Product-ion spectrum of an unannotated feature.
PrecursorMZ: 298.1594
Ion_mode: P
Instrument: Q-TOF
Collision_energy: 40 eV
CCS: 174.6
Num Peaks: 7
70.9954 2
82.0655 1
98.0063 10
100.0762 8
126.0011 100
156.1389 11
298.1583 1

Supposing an [M+H]+ ion, M works out to 298.1594 - 1.0073 = 297.1521 Da.
21 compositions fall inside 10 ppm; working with C14H23N3O2S (+3.5 ppm; RDBE 5).
Reading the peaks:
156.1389 C9H18NO+, loss of C5H6N2OS
126.0011 C5H4NOS+, loss of C9H20N2O
100.0762 C5H10NO+, loss of C9H14N2OS; methylene-morpholinium
98.0063 C4H4NS+, loss of C10H20N2O2
Give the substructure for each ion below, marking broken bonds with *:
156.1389 *CC1CN(CC(C)C)CCO1
126.0011 *C(=O)c1scnc1C
98.0063 *c1scnc1C
Answer: C14H23N3O2S, Cc1ncsc1C(=O)NCC1CN(CC(C)C)CCO1
Can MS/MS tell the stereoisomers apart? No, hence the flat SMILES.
